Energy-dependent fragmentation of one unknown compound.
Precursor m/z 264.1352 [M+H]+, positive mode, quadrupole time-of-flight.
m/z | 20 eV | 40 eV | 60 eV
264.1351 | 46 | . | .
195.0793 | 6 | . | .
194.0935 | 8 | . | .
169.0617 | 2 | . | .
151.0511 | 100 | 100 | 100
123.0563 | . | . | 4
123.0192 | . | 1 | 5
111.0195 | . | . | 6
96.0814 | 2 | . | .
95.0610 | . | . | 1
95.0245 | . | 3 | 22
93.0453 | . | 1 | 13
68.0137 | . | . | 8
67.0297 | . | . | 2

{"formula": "C13H17N3O3", "smiles": "O=C(c1cc2n(n1)CCCO2)N1CCOCC12CC2"}
